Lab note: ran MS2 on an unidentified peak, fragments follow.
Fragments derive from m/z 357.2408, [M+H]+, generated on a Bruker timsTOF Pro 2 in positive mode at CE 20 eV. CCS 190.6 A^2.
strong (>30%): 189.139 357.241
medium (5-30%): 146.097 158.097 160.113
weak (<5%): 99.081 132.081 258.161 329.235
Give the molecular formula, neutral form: C19H28N6O
What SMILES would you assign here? N(Cc1nnnn1CC1CCOCC1)C1CCN(C)C1c1ccccc1
